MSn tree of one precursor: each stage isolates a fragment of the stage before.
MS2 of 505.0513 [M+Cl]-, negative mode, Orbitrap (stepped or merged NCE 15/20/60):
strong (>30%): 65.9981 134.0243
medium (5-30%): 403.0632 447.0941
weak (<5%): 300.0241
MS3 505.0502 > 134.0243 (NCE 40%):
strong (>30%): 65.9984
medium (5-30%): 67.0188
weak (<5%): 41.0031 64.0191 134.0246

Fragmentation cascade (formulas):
C20H12ClF6N4O3- -(C13H8ClF6N3O)-> C7H4NO2-
Formula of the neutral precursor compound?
C20H12F6N4O3
Name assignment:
Ceapin-A7
Canonical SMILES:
O=C(Nc1cnn(Cc2ccc(C(F)(F)F)cc2C(F)(F)F)c1)c1cc(-c2ccco2)on1
